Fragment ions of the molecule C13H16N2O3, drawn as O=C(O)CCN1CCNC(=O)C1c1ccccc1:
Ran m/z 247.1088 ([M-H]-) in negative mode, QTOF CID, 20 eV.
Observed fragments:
247.1095:100 [C13H15N2O3-]  203.1191:53 [C12H15N2O-]  175.0877:45 [C10H11N2O-]  204.1029:25 [C12H14NO2-]  147.0559:22 [C8H7N2O-]  132.0818:17 [C9H10N-]  71.0141:6 [C3H3O2-]  158.0608:3 [C10H8NO-]  229.0975:3 [C13H13N2O2-]
